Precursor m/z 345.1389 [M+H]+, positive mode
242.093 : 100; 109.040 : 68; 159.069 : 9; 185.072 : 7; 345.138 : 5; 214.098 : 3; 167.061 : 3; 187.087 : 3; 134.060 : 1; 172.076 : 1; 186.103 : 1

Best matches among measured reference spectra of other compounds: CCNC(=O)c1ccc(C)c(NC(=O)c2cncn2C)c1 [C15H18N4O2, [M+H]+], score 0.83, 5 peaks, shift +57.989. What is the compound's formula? C17H20N4O2S. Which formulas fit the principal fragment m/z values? 242.093 C13H12N3O2+; 185.072 C11H9N2O+; 109.040 C5H5N2O+. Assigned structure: Cc1ccc(C(=O)N2CCSCC2)cc1NC(=O)c1cnn(C)c1. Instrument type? Bruker timsTOF Pro 2. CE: stepped 20/40/60 eV. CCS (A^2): 186.9.
